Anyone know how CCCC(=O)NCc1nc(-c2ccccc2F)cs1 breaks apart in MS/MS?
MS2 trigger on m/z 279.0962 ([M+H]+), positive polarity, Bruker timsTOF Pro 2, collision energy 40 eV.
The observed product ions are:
152.0098:100 192.0286:55 154.0061:6 194.0243:3
